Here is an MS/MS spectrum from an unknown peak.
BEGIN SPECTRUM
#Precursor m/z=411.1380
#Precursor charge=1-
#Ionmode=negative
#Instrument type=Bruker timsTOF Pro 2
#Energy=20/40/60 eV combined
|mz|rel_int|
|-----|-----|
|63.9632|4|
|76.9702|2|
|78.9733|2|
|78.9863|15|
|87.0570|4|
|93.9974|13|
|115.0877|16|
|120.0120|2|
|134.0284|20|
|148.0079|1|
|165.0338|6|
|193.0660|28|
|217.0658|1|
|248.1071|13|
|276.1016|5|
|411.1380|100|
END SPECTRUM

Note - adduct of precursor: [M-H]-. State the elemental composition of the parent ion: C14H27N4O6S2-. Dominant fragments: 248.1071 C9H18N3O3S-; 134.0284 C4H8NO2S-; 115.0877 C5H11N2O-; 93.9974 CH4NO2S-; 78.9863 CH3O2S-. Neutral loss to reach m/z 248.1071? C5H9NO3S. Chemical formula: C14H28N4O6S2. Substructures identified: amide, sulfonamide. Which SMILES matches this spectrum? CC(NS(C)(=O)=O)C(=O)NC1CC(N(C)C(=O)C(C)(C)NS(C)(=O)=O)C1.
